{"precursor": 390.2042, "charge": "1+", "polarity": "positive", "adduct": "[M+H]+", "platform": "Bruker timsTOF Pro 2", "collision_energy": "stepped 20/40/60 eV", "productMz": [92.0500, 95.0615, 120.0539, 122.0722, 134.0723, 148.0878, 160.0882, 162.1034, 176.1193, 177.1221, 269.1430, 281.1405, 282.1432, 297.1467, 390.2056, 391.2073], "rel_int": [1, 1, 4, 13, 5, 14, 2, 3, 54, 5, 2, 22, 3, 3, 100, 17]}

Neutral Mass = 389.1964
Formula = C21H23N7O
Fragments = 281.1405 C16H17N4O+; 176.1193 C10H14N3+; 148.0878 C8H10N3+
Rdbe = 14
Smiles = Cc1ccc(N2CCCC(Nc3ccc(C(=O)Nc4ccccc4)nn3)C2)nn1
